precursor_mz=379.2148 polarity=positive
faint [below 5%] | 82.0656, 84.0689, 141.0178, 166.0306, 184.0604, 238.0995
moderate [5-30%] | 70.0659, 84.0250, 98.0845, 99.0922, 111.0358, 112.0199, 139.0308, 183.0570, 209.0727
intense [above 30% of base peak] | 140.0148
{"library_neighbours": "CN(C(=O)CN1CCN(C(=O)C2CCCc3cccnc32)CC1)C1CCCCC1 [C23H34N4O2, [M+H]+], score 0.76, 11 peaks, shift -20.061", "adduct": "[M+H]+", "candidate_formulas": "C19H27FN4O3 (+2.1 ppm), C11H26N10O5 (-3.3 ppm), C19H35FO2S2 (+3.4 ppm), C16H31ClF4N2O (+3.8 ppm), C11H28F2N6O6 (+9.7 ppm); 50 CHNOPSFCl formulas within 10 ppm", "formula": "C19H27FN4O3", "fragments": "209.0727 C10H10FN2O2+; 183.0570 C8H8FN2O2+; 140.0148 C6H3FNO2+; 139.0308 C6H4FN2O+; 112.0199 C5H3FNO+; 99.0922 C5H11N2+; 84.0250 C4H3FN+; 70.0659 C4H8N+", "rdbe": "8", "smiles": "CC1CCC(NC(=O)CN2CCN(C(=O)c3cc(F)c[nH]c3=O)CC2)CC1", "instrument": "Bruker timsTOF Pro 2", "collision_energy": "60 eV", "ccs": "200.3"}
